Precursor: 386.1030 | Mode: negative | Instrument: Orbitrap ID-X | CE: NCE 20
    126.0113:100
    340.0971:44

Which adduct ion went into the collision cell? [M+HCOO]-. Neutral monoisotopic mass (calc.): 341.1043. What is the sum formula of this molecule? C17H16ClN5O. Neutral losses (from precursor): CH2O2 (formic acid from the adduct) to 340.0971. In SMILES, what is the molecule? Cn1nc(-c2ccccn2)cc1CNC(=O)Nc1ccccc1Cl.
